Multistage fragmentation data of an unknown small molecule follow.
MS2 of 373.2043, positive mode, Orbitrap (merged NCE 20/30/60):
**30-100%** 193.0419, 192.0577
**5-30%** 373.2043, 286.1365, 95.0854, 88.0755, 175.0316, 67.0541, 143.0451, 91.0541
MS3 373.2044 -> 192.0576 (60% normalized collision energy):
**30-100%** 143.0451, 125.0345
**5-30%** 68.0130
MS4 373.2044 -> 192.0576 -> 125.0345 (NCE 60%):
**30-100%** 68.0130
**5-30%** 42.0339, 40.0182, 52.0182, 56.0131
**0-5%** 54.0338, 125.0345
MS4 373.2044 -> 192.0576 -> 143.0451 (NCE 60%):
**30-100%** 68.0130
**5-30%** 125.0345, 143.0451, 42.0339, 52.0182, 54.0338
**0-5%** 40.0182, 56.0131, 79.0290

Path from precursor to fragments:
C17H27F2N4O3+ -(C11H19NO)-> C6H8F2N3O2+ -(CH3F2N)-> C5H5N2O2+
Question: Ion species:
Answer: [M+H]+
Question: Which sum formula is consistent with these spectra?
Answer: C17H26F2N4O3
Question: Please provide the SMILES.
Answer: FC(F)Oc1cc(C(=O)NCC2(N3CCOCC3)CCCCC2)nn1C
